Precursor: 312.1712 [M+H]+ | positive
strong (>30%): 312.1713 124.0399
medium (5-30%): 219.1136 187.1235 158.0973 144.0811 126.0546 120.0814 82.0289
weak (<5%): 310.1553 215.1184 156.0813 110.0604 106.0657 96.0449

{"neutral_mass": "311.1634", "formula": "C18H21N3O2", "fragments": "219.1136 C12H15N2O2+, 187.1235 C12H15N2+, 158.0973 C11H12N+, 144.0811 C10H10N+, 126.0546 C6H8NO2+, 124.0399 C6H6NO2+, 120.0814 C8H10N+, 82.0289 C4H4NO+", "smiles": "Cc1nc(C(=O)N2CC3CN(c4ccccc4)CC3C2)c(C)o1", "instrument": "Bruker timsTOF Pro 2", "collision_energy": "20/40/60 eV combined", "ccs": "169.4"}
